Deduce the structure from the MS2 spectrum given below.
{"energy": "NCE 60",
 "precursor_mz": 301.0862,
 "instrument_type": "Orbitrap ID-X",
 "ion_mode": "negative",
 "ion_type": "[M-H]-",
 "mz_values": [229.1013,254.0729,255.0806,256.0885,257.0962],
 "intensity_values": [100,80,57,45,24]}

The [M-H]- assignment implies a neutral mass of 301.0862 + 1.0073 = 302.0935 Da.
Candidates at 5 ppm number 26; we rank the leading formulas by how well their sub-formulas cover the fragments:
C10H12F2N6O3 -1.4 ppm, 100%
C12H15F5O3 -2.2 ppm, 100%
C20H14O3 -2.7 ppm, 100%
C11H16FN4O3P -3.1 ppm, 100%
Tie-break: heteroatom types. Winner C20H14O3 (-2.7 ppm, RDBE 14); runner-up C12H15F5O3 needs more element kinds.
Given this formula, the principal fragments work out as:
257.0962 C19H13O-, loss of carbon dioxide (CO2)
256.0885 C19H12O-, loss of CHO2
255.0806 C19H11O-, loss of formic acid (or H2O + CO) (CH2O2)
254.0729 C19H10O-, loss of CH3O2
229.1013 C18H13-, loss of C2O3
Substructure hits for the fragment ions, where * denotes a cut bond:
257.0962 *c1ccccc1C(=O)c1ccc2c3c(cccc13)CC2
256.0885 *c1ccccc1C(=O)c1ccc2c3c(cccc13)CC2
255.0806 *c1ccccc1C(=O)c1ccc2c3c(cccc13)CC2
These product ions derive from O=C(O)c1ccccc1C(=O)c1ccc2c3c(cccc13)CC2, molecular formula C20H14O3.
